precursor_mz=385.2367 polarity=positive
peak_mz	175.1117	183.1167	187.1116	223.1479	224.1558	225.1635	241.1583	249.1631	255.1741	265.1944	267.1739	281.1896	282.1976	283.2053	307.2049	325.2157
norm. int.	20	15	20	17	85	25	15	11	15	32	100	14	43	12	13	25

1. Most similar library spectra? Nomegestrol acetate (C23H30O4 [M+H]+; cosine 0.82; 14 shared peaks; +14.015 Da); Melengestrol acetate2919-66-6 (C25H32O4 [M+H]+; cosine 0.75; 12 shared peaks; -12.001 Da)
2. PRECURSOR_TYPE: [M+H]+
3. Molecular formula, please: C24H32O4
4. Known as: Megestrol acetate
5. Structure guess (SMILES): CC(=O)OC1(C(C)=O)CCC2C3C=C(C)C4=CC(=O)CCC4(C)C3CCC21C
6. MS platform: Orbitrap ID-X
7. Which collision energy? NCE 30%
